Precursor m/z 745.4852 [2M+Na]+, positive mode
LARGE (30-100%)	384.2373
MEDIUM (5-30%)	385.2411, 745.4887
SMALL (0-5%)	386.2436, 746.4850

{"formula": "C19H31N5O2", "precursor_ion": "C38H62N10NaO4+", "instrument": "Bruker timsTOF Pro 2", "collision_energy": "20 eV", "ccs": "281.0"}
